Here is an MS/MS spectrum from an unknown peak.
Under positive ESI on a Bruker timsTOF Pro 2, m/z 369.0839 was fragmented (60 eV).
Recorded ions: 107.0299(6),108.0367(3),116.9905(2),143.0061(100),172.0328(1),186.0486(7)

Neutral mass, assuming [M+H]+: 369.0839 - 1.0073 = 368.0766 Da.
Neutral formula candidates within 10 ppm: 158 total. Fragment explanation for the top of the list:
C25H14ClF -0.5 ppm, 100%
C15H12ClF3N6 +0.6 ppm, 100%
C17H18ClFN2O2S +1.3 ppm, 100%
On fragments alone C17H18ClFN2O2S and C25H14ClF are a draw. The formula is C17H18ClFN2O2S (+1.3 ppm, RDBE 9).
Interpretation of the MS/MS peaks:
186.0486 C9H10ClFN+, loss of C8H9NO2S
143.0061 C7H5ClF+, loss of C10H14N2O2S
108.0367 C7H5F+, loss of C10H14ClN2O2S
107.0299 C7H4F+, loss of C10H15ClN2O2S
Here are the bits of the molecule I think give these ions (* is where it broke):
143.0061 *Cc1c(F)cccc1Cl
108.0367 *Cc1c(*)cccc1F
107.0299 *Cc1c(*)cccc1F
These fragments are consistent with 1-(benzenesulfonyl)-4-[(2-chloro-6-fluorophenyl)methyl]piperazine, C17H18ClFN2O2S (O=S(=O)(c1ccccc1)N1CCN(Cc2c(F)cccc2Cl)CC1).
